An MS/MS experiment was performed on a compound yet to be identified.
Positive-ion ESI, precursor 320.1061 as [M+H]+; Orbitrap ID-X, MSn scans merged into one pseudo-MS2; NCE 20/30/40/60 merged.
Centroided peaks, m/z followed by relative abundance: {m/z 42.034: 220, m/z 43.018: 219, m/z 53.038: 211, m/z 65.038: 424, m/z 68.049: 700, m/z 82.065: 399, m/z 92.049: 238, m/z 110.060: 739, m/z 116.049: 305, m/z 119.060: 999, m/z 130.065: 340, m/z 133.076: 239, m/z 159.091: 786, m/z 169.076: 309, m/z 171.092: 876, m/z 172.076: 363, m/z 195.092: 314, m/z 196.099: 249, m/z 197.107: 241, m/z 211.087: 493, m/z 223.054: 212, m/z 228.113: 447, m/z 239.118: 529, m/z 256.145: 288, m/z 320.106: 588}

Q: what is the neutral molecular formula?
C15H17N3O3S
Tentative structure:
Cc1noc(C)c1CN1c2ccccc2N(C2CC2)S1(=O)=O
